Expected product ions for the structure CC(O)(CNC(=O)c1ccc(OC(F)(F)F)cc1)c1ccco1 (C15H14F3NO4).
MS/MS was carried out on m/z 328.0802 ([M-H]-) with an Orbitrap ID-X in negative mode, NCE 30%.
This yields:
m/z	I
260.0540	1.00
98.0246	0.09
84.9905	0.09
328.0803	0.03
218.0435	0.02
